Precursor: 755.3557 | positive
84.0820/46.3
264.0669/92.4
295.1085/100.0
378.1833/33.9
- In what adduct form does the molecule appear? [2M+H]+
- Proposed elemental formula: C22H23N3O3
- What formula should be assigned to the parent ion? C44H47N6O6+
- Any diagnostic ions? 84.0820 = tetrahydropyridinium (piperidine type)
- Present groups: amide, imide, secondary amine, benzene ring, piperidine
- Putative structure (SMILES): CN(C(=O)c1cccc(CN2C(=O)c3ccccc3C2=O)c1)C1CCNCC1
- Instrument: Bruker timsTOF Pro 2
- Collision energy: 60 eV
- Collision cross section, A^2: 281.0
